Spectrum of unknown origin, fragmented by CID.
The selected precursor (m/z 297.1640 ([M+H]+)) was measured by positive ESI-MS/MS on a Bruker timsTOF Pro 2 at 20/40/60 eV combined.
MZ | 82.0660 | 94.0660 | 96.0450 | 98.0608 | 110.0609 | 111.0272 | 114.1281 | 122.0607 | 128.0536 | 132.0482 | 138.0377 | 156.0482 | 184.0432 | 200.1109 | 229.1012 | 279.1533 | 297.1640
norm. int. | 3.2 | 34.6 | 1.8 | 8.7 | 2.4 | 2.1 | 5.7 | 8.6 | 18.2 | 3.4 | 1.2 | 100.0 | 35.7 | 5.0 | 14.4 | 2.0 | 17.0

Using [M+H]+, the arithmetic 297.1640 - 1.0073 gives 296.1567 Da for M.
Neutral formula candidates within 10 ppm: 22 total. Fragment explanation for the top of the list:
C12H25FN2O3S -0.9 ppm, 17%
C13H18F2N6 +2.1 ppm, 23%
C15H24N2O2S +3.0 ppm, 84%
C10H25ClN6S +5.8 ppm, 19%
C8H21FN8OS +8.2 ppm, 59%
best_formula=C15H24N2O2S ppm_error=+3.0 rdbe=5
Given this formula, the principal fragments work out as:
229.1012 C10H17N2O2S+, loss of C5H8
184.0432 C8H10NO2S+, loss of C7H15N
156.0482 C7H10NOS+, loss of C8H15NO
128.0536 C6H10NS+, loss of C9H15NO2
94.0660 C6H8N+, loss of C9H17NO2S
Solution: N-cyclopentyl-N-ethyl-7a-methyl-5-oxo-hexahydropyrrolo[2,1-b][1,3]thiazole-3-carboxamide (C15H24N2O2S), SMILES CCN(C(=O)C1CSC2(C)CCC(=O)N12)C1CCCC1.
